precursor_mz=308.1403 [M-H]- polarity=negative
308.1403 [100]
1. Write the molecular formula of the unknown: C18H19N3O2
2. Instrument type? Orbitrap ID-X
3. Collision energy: NCE 20
